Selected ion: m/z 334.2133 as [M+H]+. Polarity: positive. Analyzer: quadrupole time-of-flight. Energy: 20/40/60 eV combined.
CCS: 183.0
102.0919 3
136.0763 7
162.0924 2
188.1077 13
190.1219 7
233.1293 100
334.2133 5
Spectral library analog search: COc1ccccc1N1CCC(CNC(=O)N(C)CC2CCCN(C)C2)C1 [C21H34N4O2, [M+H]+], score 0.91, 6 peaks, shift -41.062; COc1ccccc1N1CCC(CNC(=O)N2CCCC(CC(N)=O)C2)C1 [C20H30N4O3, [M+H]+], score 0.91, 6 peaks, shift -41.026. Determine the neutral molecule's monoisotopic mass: 333.2052. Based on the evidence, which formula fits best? C18H27N3O3. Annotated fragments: 233.1293 C13H17N2O2+; 190.1219 C12H16NO+; 188.1077 C12H14NO+; 136.0763 C8H10NO+; 102.0919 C5H12NO+. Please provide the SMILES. COc1cccc(N2CCC(CNC(=O)N3CCOC(C)C3)C2)c1. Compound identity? N-{[1-(3-methoxyphenyl)pyrrolidin-3-yl]methyl}-2-methylmorpholine-4-carboxamide.
